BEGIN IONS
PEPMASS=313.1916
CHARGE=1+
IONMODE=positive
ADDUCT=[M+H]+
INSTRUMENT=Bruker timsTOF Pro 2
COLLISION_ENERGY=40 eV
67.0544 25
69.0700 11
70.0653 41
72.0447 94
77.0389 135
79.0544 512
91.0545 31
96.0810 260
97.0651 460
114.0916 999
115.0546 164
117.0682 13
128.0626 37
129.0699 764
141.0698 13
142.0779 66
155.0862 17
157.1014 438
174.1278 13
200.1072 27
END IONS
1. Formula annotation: C19H24N2O2
2. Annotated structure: O=C(NCC1CC12CCc1ccccc12)NC1CC2CCC1O2
